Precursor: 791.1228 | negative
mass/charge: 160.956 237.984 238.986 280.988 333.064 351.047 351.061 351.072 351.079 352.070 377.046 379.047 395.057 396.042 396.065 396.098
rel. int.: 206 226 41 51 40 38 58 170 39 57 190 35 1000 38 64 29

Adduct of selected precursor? [2M-H]-. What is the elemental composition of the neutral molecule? C18H18Cl2N2O4. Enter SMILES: CC(C)(CCC(=O)O)NC(=O)c1ccc(Oc2cccc(Cl)c2Cl)nc1. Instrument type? Bruker timsTOF Pro 2. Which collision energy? 60 eV. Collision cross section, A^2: 265.9.
